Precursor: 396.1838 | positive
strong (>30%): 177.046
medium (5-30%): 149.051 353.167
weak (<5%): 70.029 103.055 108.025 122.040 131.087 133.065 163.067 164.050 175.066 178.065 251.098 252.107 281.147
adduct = [M+H]+
formula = C21H22FN5O2
fragments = 164.050 C9H7FNO+; 133.065 C9H9O+; 108.025 C6H3FN+
smiles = CCc1ccc(C2CN(C(=O)c3ccc(-n4nnnc4C)cc3F)CCO2)cc1
name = 2-(4-ethylphenyl)-4-[2-fluoro-4-(5-methyl-1H-1,2,3,4-tetrazol-1-yl)benzoyl]morpholine
instrument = Bruker timsTOF Pro 2
collision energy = 40 eV
ccs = 211.7
